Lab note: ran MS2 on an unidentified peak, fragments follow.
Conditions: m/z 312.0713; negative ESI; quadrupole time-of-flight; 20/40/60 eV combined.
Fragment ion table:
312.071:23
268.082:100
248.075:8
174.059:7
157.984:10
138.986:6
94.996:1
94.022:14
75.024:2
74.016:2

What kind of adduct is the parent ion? [M-H]-. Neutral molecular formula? C14H16FNO4S. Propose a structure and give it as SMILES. O=C(O)c1ccc(S(=O)(=O)N2CC3CCCC3C2)c(F)c1. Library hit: 3-fluoro-4-{octahydrocyclopenta[c]pyrrole-2-sulfonyl}benzoic acid.
